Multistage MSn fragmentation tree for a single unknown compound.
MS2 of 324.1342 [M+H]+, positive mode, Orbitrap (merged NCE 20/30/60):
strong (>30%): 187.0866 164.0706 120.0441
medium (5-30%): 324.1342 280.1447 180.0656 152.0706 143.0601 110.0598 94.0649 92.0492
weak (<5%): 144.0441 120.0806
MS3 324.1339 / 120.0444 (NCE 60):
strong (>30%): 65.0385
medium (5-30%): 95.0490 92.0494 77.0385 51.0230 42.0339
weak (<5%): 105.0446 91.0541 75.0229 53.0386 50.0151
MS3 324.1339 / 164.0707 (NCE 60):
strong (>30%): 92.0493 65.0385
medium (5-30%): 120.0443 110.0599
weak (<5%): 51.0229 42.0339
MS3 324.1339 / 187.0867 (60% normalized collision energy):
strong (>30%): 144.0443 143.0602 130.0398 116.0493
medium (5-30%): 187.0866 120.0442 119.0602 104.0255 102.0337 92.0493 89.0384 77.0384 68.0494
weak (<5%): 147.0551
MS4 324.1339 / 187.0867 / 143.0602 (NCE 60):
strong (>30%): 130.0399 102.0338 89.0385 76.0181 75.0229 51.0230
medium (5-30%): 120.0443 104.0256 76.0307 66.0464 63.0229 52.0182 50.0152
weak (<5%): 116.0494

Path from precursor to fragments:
C18H18N3O3+, minus C11H12N2O2 gives C7H6NO+
C18H18N3O3+, minus C9H8N2O gives C9H10NO2+
C18H18N3O3+, minus C7H7NO2 gives C11H11N2O+, minus C2H4O gives C9H7N2+
FORMULA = C18H17N3O3
SMILES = C(=O)(OCCn1c(C)nc2ccccc2c1=O)c1ccc(C)nc1
